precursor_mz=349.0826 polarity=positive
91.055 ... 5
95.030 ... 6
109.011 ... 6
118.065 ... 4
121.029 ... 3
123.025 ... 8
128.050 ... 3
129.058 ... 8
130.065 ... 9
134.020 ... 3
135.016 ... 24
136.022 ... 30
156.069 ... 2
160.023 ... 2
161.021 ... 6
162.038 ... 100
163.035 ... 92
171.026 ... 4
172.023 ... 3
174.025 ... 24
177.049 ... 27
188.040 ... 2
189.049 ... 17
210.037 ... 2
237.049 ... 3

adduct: [M+H]+
formula: C17H14F2N2O2S
precursor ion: C17H15F2N2O2S+
diagnostic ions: 91.055 = benzyl/tropylium
groups: amide; benzene ring; thiazole
smiles: c1c(C(C)NC(=O)c2ccccc2OC(F)F)ccc2ncsc12
instrument: Bruker timsTOF Pro 2
collision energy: 60 eV
ccs: 180.8
